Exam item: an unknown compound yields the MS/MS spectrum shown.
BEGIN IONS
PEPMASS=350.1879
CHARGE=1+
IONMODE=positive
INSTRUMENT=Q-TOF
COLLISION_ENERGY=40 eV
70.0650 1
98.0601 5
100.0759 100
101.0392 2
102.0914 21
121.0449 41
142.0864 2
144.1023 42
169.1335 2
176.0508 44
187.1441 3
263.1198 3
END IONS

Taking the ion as [M+H]+, the neutral mass is 350.1879 - 1.0073 = 349.1806 Da.
Against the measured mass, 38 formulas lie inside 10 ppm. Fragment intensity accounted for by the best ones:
C18H24FN3O3 +1.3 ppm, 100%
C12H25FN7O2P +4.3 ppm, 83%
C11H21F2N9O2 +5.7 ppm, 83%
C13H27N5O4S +6.4 ppm, 83%
C14H20FN9O +9.0 ppm, 81%
On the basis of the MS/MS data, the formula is C18H24FN3O3 (+1.3 ppm; 8 rings and double bonds).
Peak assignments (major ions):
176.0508 C10H7FNO+, loss of C8H18N2O2
144.1023 C7H14NO2+, loss of C11H11FN2O
102.0914 C5H12NO+, loss of C13H13FN2O2
100.0759 C5H10NO+, loss of C13H15FN2O2; methylene-morpholinium
98.0601 C5H8NO+, loss of C13H17FN2O2
Bond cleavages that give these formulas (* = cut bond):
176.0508 *Cc1ncc(-c2ccccc2F)o1
144.1023 *CC(O)CN1CCOCC1
102.0914 *CN1CCOCC1
100.0759 *CN1CCOCC1
Correct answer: CN(Cc1ncc(-c2ccccc2F)o1)CC(O)CN1CCOCC1 with formula C18H24FN3O3
